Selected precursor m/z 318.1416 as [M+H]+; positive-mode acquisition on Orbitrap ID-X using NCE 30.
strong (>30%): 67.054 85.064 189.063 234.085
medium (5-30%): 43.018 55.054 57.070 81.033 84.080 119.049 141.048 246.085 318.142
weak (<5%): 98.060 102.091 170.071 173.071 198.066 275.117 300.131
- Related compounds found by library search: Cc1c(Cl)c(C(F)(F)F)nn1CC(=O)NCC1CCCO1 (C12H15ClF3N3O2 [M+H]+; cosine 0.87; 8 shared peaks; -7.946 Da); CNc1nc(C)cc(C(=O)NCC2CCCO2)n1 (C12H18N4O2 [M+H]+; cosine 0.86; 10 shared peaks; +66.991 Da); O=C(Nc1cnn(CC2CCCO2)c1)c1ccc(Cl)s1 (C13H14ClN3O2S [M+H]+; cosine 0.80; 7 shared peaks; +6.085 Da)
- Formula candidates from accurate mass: C14H18F3N3O2 (-2.5 ppm), C9H24FN5O2S2 (-3.9 ppm), C14H24ClN3OS (+4.6 ppm), C20H16FN3 (+4.7 ppm); 19 CHNOPSFCl formulas within 5 ppm
- Give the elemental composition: C14H18F3N3O2
- Label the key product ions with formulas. 234.085 C9H11F3N3O+; 189.063 C8H8F3N2+; 85.064 C5H9O+; 67.054 C5H7+; 57.070 C4H9+
- Detected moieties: amide; pyrazole; trifluoromethyl
- In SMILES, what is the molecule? O=C(Cn1nc(C(F)(F)F)cc1C1CC1)NCC1CCCO1
